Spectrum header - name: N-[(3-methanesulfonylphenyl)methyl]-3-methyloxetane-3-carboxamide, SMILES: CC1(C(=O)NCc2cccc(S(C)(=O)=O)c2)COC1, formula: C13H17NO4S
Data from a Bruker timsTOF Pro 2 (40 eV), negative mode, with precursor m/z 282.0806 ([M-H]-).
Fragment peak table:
strong (>30%): 78.9864 155.0173
medium (5-30%): 92.0266 96.0455 106.0427 154.0098 169.0332 194.0282
